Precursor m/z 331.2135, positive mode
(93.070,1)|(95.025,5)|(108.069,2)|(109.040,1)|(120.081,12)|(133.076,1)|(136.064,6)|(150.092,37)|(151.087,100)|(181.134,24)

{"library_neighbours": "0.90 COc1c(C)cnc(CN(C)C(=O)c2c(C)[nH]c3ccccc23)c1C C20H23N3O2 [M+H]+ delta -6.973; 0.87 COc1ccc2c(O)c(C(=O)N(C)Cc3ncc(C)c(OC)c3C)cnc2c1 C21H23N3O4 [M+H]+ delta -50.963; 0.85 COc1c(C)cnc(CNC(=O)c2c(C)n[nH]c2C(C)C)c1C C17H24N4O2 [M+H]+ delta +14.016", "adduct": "[M+H]+", "formula": "C18H26N4O2", "fragments": "181.134 C10H17N2O+, 151.087 C8H11N2O+, 150.092 C9H12NO+, 136.064 C7H8N2O+, 120.081 C8H10N+, 95.025 C4H3N2O+", "groups": "amide, methoxy, pyridine, pyrazole", "smiles": "COc1c(C)cnc(CN(C)C(=O)c2c[nH]nc2C(C)(C)C)c1C", "name": "3-tert-butyl-N-[(4-methoxy-3,5-dimethylpyridin-2-yl)methyl]-N-methyl-1H-pyrazole-4-carboxamide", "instrument": "Bruker timsTOF Pro 2", "collision_energy": "40 eV", "ccs": "183.1"}
